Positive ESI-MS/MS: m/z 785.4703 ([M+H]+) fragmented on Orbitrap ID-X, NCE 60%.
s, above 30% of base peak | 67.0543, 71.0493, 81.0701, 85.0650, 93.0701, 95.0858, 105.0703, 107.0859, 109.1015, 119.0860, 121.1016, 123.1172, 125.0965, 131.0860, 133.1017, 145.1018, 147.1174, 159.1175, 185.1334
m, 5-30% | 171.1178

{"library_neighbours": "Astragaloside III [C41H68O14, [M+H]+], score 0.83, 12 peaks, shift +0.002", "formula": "C41H68O14", "fragments": "147.1174 C11H15+, 125.0965 C8H13O+, 119.0860 C9H11+, 109.1015 C8H13+, 107.0859 C8H11+, 95.0858 C7H11+, 81.0701 C6H9+, 71.0493 C4H7O+", "smiles": "CC(C)(OC1OC(CO)C(O)C(O)C1O)C1CCC(C)(C2C(O)CC3(C)C4CC(O)C5C(C)(C)C(OC6OCC(O)C(O)C6O)CCC56CC46CCC23C)O1", "name": "Isoastragaloside IV", "main_family": "Fabaceae"}
